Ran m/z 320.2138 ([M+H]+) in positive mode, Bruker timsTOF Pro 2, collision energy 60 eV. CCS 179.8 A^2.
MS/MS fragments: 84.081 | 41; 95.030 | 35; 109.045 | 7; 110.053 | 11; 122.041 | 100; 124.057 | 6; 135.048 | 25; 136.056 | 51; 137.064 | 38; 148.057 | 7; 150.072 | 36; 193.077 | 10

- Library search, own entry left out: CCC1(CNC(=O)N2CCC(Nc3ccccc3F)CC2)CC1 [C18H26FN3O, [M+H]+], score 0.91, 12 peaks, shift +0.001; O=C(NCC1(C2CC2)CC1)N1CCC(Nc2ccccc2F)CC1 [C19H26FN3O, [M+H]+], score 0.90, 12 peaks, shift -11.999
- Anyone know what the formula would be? C18H26FN3O
- What's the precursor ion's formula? C18H27FN3O+
- Formula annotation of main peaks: 150.072 C9H9FN+; 137.064 C8H8FN+; 136.056 C8H7FN+; 122.041 C7H5FN+; 84.081 C5H10N+
- Please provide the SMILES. O=C(NCC1CCCC1)N1CCC(Nc2ccc(F)cc2)CC1
